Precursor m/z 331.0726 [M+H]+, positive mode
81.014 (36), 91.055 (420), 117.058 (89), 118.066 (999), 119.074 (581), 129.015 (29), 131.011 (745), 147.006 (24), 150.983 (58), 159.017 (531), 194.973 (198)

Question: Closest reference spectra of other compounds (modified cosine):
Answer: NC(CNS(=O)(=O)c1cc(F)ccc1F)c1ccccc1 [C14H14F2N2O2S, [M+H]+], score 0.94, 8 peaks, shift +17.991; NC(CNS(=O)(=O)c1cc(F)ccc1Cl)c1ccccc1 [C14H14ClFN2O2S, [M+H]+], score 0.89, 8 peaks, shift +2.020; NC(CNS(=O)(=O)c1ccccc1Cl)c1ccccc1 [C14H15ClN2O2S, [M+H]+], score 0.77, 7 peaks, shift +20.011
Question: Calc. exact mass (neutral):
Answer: 330.0650
Question: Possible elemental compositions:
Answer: C14H13F3N2O2S (+1.0 ppm), C11H20ClFN2O2S2 (+4.4 ppm), C14H8F2N6O2 (-7.1 ppm), C12H12F6N2S (+8.4 ppm); 99 CHNOPSFCl formulas within 10 ppm
Question: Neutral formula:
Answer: C14H13F3N2O2S
Question: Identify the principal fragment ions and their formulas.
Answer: 194.973 C6H2F3O2S+; 150.983 C5H2F3S+; 131.011 C6H2F3+
Question: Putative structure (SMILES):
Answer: c1(F)cc(S(=O)(=O)NCC(N)c2ccccc2)cc(F)c1F
Question: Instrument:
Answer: Bruker timsTOF Pro 2
Question: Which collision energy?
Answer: 40 eV
Question: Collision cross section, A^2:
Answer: 175.1
